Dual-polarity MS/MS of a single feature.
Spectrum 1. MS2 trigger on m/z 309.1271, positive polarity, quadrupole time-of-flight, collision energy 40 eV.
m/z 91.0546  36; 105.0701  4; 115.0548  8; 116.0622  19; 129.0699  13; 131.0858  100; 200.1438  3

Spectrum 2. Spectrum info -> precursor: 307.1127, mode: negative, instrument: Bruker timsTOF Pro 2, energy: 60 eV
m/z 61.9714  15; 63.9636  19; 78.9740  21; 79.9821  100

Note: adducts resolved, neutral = 308.1198 from 309.1271 as [M+H]+; 308.1200 from 307.1127 as [M-H]-.
FORMULA	C15H20N2O3S
FRAGMENTS	from the [M-H]- precursor, 79.9821 H2NO2S-; 78.9740 HNO2S-; 63.9636 O2S-; 61.9714 NOS-
SMILES	Cc1cccc(C2(C(=O)N3CCC(S(N)(=O)=O)C3)CC2)c1
